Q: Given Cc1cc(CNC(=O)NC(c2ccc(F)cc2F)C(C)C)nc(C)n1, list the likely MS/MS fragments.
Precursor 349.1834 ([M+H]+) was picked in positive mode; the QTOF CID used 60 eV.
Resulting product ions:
[
80.0504	336
82.0535	70
94.0655	103
95.0611	334
97.0764	83
109.0765	537
111.0921	72
121.0765	151
127.0360	999
136.0873	144
137.0952	171
138.1031	202
]
